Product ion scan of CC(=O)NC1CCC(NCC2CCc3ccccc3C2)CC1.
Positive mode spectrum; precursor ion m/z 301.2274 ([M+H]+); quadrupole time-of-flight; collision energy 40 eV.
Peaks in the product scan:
Intense (>30%): 81.071 [C6H9+]; 98.097 [C6H12N+]; 145.102 [C11H13+]. Moderate (5-30%): 79.055 [C6H7+]; 91.055 [C7H7+]; 117.070 [C9H9+]; 162.128 [C11H16N+]; 301.228 [C19H29N2O+].
CCS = 170.0
